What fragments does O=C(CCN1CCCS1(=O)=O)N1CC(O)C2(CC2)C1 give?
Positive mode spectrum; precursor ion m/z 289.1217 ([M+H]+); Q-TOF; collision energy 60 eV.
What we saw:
Product m/z    Int. (%)
96.081         100
134.028        73
94.066         49
77.039         32
79.055         23
81.058         19
70.066         19
80.050         17
68.050         12
67.055         7
69.071         5
84.045         3
